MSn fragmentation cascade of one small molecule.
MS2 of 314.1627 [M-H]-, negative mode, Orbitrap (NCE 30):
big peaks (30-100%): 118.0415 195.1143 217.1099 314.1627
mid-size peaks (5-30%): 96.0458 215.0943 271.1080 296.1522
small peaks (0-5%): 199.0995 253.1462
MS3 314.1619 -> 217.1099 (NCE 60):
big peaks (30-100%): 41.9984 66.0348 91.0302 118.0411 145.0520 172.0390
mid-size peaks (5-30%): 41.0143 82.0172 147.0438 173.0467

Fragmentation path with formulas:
C16H20N5O2- -(C5H7NO)-> C11H13N4O-
- Best-fit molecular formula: C16H21N5O2
- Predicted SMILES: CC(C)C(NC(=O)C1CCCC(=O)N1)c1nnc2ccccn12
